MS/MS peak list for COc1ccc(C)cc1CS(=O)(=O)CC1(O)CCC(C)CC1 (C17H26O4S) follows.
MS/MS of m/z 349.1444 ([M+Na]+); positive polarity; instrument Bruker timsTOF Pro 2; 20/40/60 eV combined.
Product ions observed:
S (over 30%): m/z 105.0707 135.0814 349.1448
M (5 to 30%): m/z 77.0390 79.0544 103.0548 107.0861
W (up to 5%): m/z 175.0739
Collision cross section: 185.6
